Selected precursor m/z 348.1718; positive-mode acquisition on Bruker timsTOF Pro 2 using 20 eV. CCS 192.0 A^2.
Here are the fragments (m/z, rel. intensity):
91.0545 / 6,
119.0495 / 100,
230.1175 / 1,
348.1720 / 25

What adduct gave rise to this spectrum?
[M+H]+
Exact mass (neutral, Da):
347.1634
What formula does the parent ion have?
C21H22N3O2+
Which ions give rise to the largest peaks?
119.0495 C8H7O+, 91.0545 C7H7+
Which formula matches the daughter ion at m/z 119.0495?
C8H7O+
Loss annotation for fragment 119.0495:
C13H15N3O
Formula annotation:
C21H21N3O2
In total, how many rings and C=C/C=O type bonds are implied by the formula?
13
List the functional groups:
amide; nitrile; benzene ring; piperidine
Give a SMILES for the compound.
Cc1ccccc1C(=O)N1CCC(C(=O)Nc2cccc(C#N)c2)CC1
